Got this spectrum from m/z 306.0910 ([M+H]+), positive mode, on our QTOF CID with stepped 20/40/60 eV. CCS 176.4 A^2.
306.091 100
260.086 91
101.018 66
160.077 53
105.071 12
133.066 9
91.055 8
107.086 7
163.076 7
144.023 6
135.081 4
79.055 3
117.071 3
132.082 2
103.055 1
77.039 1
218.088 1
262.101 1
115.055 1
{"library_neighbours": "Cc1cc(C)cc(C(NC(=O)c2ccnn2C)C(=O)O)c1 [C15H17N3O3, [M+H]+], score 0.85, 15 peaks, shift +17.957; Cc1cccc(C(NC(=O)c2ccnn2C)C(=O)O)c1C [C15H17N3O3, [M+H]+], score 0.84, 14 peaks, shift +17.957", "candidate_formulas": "C9H18F2NO6P (-0.8 ppm), C14H15N3O3S (+1.0 ppm), C9H10F3N7O2 (-3.6 ppm); 53 CHNOPSFCl formulas within 10 ppm", "formula": "C14H15N3O3S", "precursor_ion": "C14H16N3O3S+", "fragments": "260.086 C13H14N3OS+; 160.077 C10H10NO+; 133.066 C9H9O+; 105.071 C8H9+; 101.018 C3H5N2S+", "groups": "carboxylic acid; amide; benzene ring", "smiles": "O=C(NC(C(=O)O)c1ccc(C)c(C)c1)c1snnc1C"}
